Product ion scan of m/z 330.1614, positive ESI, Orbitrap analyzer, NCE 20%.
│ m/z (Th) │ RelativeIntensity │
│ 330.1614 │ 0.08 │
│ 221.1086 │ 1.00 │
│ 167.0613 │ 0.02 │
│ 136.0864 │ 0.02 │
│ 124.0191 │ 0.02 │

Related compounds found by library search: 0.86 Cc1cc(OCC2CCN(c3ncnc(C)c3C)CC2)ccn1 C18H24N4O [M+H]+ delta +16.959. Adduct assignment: [M+H]+. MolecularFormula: C18H20FN3O2. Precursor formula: C18H21FN3O2+. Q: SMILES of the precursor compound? Cc1cccc(OCC2CCCN(C(=O)c3ccncc3F)C2)n1.
